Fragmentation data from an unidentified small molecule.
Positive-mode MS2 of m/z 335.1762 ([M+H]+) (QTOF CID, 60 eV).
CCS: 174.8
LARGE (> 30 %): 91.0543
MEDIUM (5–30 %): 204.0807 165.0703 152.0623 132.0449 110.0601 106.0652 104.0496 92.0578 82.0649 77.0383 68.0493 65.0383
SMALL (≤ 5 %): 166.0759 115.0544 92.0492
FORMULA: C21H22N2O2
SMILES: Cc1noc(C)c1CCC(=O)Nc1ccccc1Cc1ccccc1
